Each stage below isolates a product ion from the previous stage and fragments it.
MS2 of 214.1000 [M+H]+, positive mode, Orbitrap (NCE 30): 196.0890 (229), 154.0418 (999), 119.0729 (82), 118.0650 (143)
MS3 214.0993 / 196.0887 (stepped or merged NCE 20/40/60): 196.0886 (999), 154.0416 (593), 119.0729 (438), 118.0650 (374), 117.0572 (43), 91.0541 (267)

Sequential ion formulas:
C11H17ClNO+, minus H2O gives C11H15ClN+
Q: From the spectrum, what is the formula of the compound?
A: C11H16ClNO
Q: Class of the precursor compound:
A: Halobenzenes
Q: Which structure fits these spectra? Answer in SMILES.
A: CC(C)NCC(O)c1ccccc1Cl
Q: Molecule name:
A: Clorprenaline
